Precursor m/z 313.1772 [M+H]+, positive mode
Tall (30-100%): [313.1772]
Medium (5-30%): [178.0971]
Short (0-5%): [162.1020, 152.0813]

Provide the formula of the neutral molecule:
C16H20N6O
Annotate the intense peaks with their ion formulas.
178.0971 C9H12N3O+; 162.1020 C9H12N3+
Present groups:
methoxy; piperazine; pyrimidine
Molecular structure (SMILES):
COc1ccnc(N2CCN(c3cc(C4CC4)ncn3)CC2)n1
Which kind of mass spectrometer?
Orbitrap ID-X
Energy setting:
NCE 20
